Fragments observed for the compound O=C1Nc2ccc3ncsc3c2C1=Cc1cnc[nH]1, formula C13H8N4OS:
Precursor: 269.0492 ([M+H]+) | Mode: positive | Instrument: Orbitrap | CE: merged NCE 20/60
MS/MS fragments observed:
ProductMz	Abundance
269.0493	100
208.0745	26
197.0169	23
224.0280	19
187.0326	18
214.0436	14
241.0547	13
215.0277	8
242.0386	8
251.0388	7
235.0618	6
173.0170	4
181.0635	3
209.0587	3
69.0446	2
